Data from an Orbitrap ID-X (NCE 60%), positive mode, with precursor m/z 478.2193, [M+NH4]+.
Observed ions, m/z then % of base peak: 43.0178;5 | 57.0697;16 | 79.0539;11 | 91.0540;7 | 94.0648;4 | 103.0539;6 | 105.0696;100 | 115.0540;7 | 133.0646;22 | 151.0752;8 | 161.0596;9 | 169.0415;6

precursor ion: C22H37ClNO8+
fragments: 133.0646 C9H9O+; 105.0696 C8H9+; 57.0697 C4H9+
formula: C22H33ClO8
groups: ester, alcohol
name: Chlorovaltrate K
smiles: CC(=O)OC1CC2C(COC(=O)CC(C)C)=COC(OC(=O)CC(C)C)C2C1(O)CCl
